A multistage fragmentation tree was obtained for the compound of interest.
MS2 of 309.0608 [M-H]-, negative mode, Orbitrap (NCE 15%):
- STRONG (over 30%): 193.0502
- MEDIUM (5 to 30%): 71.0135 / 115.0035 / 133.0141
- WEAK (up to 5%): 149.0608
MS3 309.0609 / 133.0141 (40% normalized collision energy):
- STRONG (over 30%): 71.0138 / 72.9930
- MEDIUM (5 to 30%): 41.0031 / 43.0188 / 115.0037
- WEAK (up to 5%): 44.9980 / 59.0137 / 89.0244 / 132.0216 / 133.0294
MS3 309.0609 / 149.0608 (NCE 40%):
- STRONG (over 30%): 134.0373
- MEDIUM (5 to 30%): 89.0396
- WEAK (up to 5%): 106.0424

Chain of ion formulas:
C14H13O8-, minus C10H8O3 gives C4H5O5-
C14H13O8-, minus C5H4O6 gives C9H9O2-
Best-fit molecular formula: C14H14O8
Structure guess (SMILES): COc1cc(C=CC(=O)OC(CC(=O)O)C(=O)O)ccc1O
Putative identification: feruloyl malate
Known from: Vicia faba, Raphanus sativus, Brassica rapa, Raphanus raphanistrum
